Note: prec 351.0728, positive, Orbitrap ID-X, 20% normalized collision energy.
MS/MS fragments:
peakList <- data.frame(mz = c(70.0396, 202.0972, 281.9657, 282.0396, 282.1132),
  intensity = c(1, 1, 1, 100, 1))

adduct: [M+H]+
neutral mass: 350.0649
candidate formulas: C16H16FN2O2PS (+0.3 ppm), C10H10N10O3S (-0.8 ppm), C9H20ClFN4O3S2 (+1.7 ppm), C15H12F2N4O2S (+1.8 ppm); 62 CHNOPSFCl formulas within 5 ppm
formula: C15H12F2N4O2S
smiles: c1c(F)cc(F)cc1S(=O)(=O)Nc1ccc(Cn2cncn2)cc1
name: 3,5-DIFLUORO-N-{4-[(1H-1,2,4-TRIAZOL-1-YL)METHYL]PHENYL}BENZENE-1-SULFONAMIDE
